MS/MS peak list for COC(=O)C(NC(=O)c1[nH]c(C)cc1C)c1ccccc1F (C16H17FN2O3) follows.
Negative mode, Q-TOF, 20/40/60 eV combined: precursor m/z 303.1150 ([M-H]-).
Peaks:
95.030: I = 10
119.060: I = 11
207.090: I = 8
212.075: I = 13
223.088: I = 25
251.078: I = 19
251.083: I = 87
271.088: I = 100
CCS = 183.4
